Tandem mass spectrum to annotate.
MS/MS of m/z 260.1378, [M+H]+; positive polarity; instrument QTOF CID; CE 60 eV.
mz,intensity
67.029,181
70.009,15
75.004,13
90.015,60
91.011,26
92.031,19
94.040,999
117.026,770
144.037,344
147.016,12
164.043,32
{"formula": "C12H16F3N3", "smiles": "FC(F)(F)c1ccnc(NC2CCCCCC2)n1"}
